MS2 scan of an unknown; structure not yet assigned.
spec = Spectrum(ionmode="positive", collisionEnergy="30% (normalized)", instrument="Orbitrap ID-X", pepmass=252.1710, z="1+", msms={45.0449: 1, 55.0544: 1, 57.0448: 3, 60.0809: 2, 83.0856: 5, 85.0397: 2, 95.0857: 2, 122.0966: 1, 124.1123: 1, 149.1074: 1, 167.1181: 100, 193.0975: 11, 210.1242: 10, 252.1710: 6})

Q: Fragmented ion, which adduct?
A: [M+H]+
Q: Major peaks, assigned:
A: 210.1242 C10H16N3O2+; 193.0975 C10H13N2O2+; 167.1181 C9H15N2O+; 83.0856 C6H11+; 57.0448 C2H5N2+
Q: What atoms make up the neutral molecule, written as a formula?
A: C13H21N3O2
Q: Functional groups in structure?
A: urea
Q: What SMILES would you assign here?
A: CC(C)NC(=O)Nc1cc(C2(C)CCCC2)on1
